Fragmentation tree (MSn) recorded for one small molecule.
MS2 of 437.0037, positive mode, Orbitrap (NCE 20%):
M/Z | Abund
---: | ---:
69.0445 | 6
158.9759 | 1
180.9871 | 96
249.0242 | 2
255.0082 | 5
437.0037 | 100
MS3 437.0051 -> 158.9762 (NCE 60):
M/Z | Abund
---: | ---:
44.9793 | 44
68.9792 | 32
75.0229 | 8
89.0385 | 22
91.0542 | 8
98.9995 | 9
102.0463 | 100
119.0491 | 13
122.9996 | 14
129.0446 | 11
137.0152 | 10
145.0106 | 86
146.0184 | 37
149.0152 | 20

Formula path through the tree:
C20H16Cl3N2OS+ -(C13H11ClN2OS)-> C7H5Cl2+
1. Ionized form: [M+H]+
2. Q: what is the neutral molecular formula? C20H15Cl3N2OS
3. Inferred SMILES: Clc1ccc(C(Cn2ccnc2)OCc2csc3c(Cl)cccc23)c(Cl)c1
4. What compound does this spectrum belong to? Sertaconazole
